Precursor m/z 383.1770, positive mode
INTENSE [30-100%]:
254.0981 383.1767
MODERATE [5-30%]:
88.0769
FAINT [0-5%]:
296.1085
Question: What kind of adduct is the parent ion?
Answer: [M+H]+
Question: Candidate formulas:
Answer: C22H23FN2O3 (+1.2 ppm), C30H22 (-6.4 ppm), C12H27N6O6P (-8.5 ppm); 90 CHNOPSFCl formulas within 10 ppm
Question: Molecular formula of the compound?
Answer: C22H23FN2O3
Question: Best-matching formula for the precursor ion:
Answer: C22H24FN2O3+
Question: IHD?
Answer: 12
Question: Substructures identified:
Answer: amide, methoxy, benzene ring, indole, morpholine, aryl fluoride
Question: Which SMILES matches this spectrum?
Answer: COc1ccc(-c2[nH]c3ccc(F)cc3c2CCC(=O)N2CCOCC2)cc1
Question: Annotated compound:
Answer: 3-[5-fluoro-2-(4-methoxyphenyl)-1H-indol-3-yl]-1-(morpholin-4-yl)propan-1-one
Question: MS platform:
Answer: Bruker timsTOF Pro 2
Question: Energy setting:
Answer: 20 eV
Question: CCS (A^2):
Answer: 191.2
